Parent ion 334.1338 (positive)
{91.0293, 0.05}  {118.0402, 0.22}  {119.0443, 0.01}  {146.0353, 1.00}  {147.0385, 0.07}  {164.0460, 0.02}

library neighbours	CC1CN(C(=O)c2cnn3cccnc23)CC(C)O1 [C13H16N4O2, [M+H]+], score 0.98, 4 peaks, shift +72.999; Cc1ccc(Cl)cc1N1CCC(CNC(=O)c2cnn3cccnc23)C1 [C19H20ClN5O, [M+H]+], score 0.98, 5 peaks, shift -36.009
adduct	[M+H]+
formula	C15H19N5O2S
groups	amide, thioether, imidazole, pyrimidine
smiles	CC(C)(C)NC(=O)C1CSCN1C(=O)c1cn2cccnc2n1
instrument	Bruker timsTOF Pro 2
collision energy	60 eV
ccs	177.1
